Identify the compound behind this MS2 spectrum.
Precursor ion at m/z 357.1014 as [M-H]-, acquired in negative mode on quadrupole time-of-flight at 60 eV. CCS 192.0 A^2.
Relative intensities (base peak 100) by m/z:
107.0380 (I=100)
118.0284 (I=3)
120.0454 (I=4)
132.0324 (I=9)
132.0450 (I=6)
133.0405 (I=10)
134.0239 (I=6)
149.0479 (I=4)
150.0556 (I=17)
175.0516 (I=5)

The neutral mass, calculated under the [M-H]- assumption, is 357.1014 + 1.0073 = 358.1087 Da.
Accurate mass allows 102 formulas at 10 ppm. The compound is C19H19ClN2O3 (+0.7 ppm, 11 rings plus double bonds).
The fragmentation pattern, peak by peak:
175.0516 C9H7N2O2-, loss of C10H11ClO
150.0556 C8H8NO2-, loss of C11H10ClNO
134.0239 C7H4NO2-, loss of C12H14ClNO
133.0405 C7H5N2O-, loss of C12H13ClO2
132.0450 C8H6NO-, loss of C11H12ClNO2
132.0324 C7H4N2O-, loss of C12H14ClO2
120.0454 C7H6NO-, loss of C12H12ClNO2
Structural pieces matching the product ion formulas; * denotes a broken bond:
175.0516 *NC(=O)c1cc(NC(C)=O)ccc1*
150.0556 *c1cc(NC(C)=O)ccc1O
132.0450 *c1ccc(NC(C)=O)cc1*
On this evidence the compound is N-{[1-(3-chlorophenyl)cyclopropyl]methyl}-5-acetamido-2-hydroxybenzamide (C19H19ClN2O3), SMILES c1c(Cl)cccc1C1(CNC(=O)c2cc(NC(C)=O)ccc2O)CC1.
